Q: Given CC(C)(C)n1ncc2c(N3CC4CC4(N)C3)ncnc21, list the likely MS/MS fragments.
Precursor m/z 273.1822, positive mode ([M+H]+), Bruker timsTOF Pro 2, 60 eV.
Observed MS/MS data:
**tall, > 30 %** 67.042 [C4H5N+] / 80.050 [C5H6N+] / 82.065 [C5H8N+] / 119.035 [C5H3N4+] / 136.062 / 160.063 [C7H6N5+]
**medium, 5–30 %** 65.039 [C5H5+] / 81.058 [C5H7N+] / 105.045 / 107.048 / 108.043 / 109.051 / 132.044 [C6H4N4+] / 132.057 / 148.063 [C6H6N5+] / 149.070 [C6H7N5+]
Collision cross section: 166.2
